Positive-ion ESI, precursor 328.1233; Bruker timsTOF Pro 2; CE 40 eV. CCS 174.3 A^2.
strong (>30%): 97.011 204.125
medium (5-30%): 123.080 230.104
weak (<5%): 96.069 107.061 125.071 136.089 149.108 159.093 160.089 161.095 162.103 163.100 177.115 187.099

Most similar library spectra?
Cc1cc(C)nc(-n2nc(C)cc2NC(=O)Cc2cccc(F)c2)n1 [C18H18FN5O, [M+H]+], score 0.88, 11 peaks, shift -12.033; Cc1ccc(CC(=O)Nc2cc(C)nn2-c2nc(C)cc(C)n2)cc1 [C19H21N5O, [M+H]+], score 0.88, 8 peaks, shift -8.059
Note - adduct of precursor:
[M+H]+
Monoisotopic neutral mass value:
327.1154
Formulas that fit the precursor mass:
C7H17F4N5O5 (-1.7 ppm), C16H17N5OS (+2.0 ppm), C20H19ClFN (-9.1 ppm); 50 CHNOPSFCl formulas within 10 ppm
Determine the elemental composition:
C16H17N5OS
Calculated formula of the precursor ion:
C16H18N5OS+
Translate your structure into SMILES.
Cc1cc(C)nc(-n2nc(C)cc2NC(=O)Cc2cccs2)n1
Compound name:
N-[1-(4,6-dimethylpyrimidin-2-yl)-3-methyl-1H-pyrazol-5-yl]-2-(thiophen-2-yl)acetamide
